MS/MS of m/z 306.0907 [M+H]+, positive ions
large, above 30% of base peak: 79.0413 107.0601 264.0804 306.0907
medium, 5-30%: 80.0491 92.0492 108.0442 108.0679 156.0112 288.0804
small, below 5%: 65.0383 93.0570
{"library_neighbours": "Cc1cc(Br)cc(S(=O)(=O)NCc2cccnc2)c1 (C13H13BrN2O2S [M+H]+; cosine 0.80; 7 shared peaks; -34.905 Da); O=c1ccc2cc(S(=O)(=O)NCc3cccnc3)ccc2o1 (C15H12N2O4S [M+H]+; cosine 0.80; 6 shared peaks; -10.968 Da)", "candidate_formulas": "C14H15N3O3S (0.0 ppm), C10H18ClF2NO5 (-2.4 ppm), C9H22Cl2N3O2P (+2.5 ppm), C7H18ClFN5O3P (+4.7 ppm); 27 CHNOPSFCl formulas within 5 ppm", "formula": "C14H15N3O3S", "fragments": "288.0804 C14H14N3O2S+; 264.0804 C12H14N3O2S+; 108.0679 C6H8N2+; 107.0601 C6H7N2+; 79.0413 C5H5N+", "smiles": "c1ccc(CNS(=O)(=O)c2ccc(NC(C)=O)cc2)cn1", "name": "N-(4-{[(3-pyridinylmethyl)amino]sulfonyl}phenyl)acetamide", "instrument": "Orbitrap ID-X", "collision_energy": "NCE 20/45/60 merged"}
